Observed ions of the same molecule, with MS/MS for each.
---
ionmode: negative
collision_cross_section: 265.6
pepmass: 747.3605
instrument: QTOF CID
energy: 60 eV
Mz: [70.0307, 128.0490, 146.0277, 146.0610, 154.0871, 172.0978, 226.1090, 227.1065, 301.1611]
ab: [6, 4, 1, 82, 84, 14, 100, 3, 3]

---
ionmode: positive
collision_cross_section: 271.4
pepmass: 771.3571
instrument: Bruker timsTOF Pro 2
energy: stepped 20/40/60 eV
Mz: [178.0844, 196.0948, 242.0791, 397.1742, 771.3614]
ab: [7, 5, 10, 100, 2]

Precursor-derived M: 374.1839 from 747.3605 as [2M-H]-, 374.1839 from 771.3571 as [2M+Na]+.
FORMULA: C20H26N2O5
FRAGMENTS: from the [2M-H]- precursor, 226.1090 C11H16NO4-, 172.0978 C8H14NO3-, 154.0871 C8H12NO2-, 146.0610 C9H8NO-, 70.0307 C3H4NO-
SMILES: O=C(O)CCN(CC1CCCO1)C(=O)CCN1C(=O)CCc2ccccc21
